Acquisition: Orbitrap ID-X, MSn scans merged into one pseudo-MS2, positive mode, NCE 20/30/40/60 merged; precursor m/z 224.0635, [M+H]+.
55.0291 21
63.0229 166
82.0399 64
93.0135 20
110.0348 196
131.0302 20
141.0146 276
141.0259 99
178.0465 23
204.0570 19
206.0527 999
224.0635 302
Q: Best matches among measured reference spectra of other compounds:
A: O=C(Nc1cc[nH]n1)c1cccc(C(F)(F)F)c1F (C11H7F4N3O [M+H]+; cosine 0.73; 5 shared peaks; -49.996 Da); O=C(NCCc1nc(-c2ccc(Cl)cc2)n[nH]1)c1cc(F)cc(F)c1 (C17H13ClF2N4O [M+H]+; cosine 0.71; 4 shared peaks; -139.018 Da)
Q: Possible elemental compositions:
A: C5H13N5OS2 (+0.3 ppm), C12H11ClFN (-0.8 ppm), C10H7F2N3O (+2.3 ppm), C7H8F3N3O2 (-2.9 ppm)
Q: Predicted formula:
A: C10H7F2N3O
Q: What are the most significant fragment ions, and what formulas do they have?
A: 206.0527 C10H6F2N3+; 141.0146 C7H3F2O+; 110.0348 C4H4N3O+; 82.0399 C3H4N3+
Q: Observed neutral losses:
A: H2O (water) to 206.0527
Q: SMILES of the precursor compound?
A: O=C(Nc1ccn[nH]1)c1c(F)cccc1F
Q: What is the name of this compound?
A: CRAC intermediate 1
